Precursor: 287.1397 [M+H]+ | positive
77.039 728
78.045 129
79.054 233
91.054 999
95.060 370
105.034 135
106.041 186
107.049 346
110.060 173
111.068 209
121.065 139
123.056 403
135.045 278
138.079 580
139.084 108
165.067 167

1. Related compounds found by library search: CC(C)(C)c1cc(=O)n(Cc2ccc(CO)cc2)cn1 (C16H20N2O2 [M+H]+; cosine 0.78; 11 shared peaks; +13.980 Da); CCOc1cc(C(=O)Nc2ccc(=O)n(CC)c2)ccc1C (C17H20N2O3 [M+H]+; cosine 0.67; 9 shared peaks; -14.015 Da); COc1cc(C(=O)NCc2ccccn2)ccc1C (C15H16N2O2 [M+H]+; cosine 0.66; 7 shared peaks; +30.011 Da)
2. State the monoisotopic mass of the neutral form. 286.1317
3. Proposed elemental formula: C16H18N2O3
4. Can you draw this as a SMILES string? COc1cc(C(=O)Nc2cn(C)c(=O)cc2C)ccc1C
5. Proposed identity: N-(1,4-dimethyl-6-oxo-1,6-dihydropyridin-3-yl)-3-methoxy-4-methylbenzamide
6. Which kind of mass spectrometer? Bruker timsTOF Pro 2
7. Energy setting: 60 eV
8. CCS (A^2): 173.4
